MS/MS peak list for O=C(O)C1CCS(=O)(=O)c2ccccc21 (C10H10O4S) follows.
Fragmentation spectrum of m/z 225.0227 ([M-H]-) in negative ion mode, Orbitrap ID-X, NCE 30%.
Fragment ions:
{"peak_list": [[181.0325, 100, "C9H9O2S-"], [117.0706, 45, "C9H9-"], [63.9620, 30, "O2S-"]]}
